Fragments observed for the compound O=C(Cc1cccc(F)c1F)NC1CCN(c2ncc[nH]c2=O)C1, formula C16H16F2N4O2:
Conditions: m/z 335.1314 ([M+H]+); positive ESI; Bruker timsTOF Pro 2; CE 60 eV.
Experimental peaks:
69.0452 = 69
94.0403 = 47
95.0246 = 82
97.0401 = 161
101.0201 = 87
107.0295 = 59
112.0510 = 57
119.0608 = 78
124.0508 = 226
127.0357 = 999
135.0561 = 58
136.0512 = 95
147.0557 = 80
149.0586 = 83
164.0822 = 179
CCS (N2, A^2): 172.4
